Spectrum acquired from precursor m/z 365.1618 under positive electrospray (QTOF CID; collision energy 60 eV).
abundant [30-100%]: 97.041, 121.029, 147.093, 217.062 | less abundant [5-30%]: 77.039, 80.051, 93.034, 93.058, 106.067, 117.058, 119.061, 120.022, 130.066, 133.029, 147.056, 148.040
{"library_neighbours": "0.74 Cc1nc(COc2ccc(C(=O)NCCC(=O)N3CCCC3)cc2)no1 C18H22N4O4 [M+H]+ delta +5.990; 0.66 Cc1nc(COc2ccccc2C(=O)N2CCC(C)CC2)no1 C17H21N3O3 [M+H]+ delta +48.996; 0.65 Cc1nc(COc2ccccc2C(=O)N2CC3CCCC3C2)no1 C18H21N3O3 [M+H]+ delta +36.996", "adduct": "[M+H]+", "formula": "C20H20N4O3", "groups": "amide; benzene ring; pyridine; pyrrolidine", "smiles": "Cc1nc(COc2ccc(C(=O)N3CCCC3c3ccncc3)cc2)no1"}
